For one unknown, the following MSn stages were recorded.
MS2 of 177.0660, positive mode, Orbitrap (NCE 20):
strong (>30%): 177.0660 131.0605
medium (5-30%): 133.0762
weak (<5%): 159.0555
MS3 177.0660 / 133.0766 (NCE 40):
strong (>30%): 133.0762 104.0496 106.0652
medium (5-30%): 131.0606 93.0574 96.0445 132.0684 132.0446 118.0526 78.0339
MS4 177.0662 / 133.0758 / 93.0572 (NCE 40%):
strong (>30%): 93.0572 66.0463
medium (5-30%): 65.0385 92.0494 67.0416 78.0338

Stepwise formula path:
C9H9N2O2+, minus CO2 gives C8H9N2+, minus C2H2N gives C6H7N+
{"adduct": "[M+H]+", "formula": "C9H8N2O2", "smiles": "O=C(O)Cc1cnn2ccccc12"}
